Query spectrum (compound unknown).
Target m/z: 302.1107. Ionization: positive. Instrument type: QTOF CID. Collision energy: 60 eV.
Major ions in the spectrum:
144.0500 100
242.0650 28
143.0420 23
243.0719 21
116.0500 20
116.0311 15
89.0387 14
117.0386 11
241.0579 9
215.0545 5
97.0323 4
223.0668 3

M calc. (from [M+H]+): 302.1107 - 1.0073 = 301.1034 Da
Mass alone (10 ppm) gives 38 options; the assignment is C16H13F2N3O, error +2.5 ppm, RDBE 11.
Assigned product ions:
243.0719 C14H9F2N2+, loss of C2H5NO
242.0650 C14H8F2N2+, loss of C2H6NO
241.0579 C14H7F2N2+, loss of C2H7NO
144.0500 C6H6F2N2+, loss of C10H8NO
143.0420 C6H5F2N2+, loss of C10H9NO
116.0500 C8H6N+, loss of C8H8F2N2O
89.0387 C7H5+, loss of C9H9F2N3O
Which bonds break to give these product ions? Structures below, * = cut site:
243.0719 *c1cc(F)c(F)cc1NCc1ccccc1C#N
242.0650 *c1cc(F)c(F)cc1NCc1ccccc1C#N
241.0579 *c1cc(F)c(F)cc1NCc1ccccc1C#N
144.0500 *Nc1cc(F)c(F)cc1N*
Solution: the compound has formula C16H13F2N3O and SMILES Fc1cc(NC(C)=O)c(NCc2ccccc2C#N)cc1F.
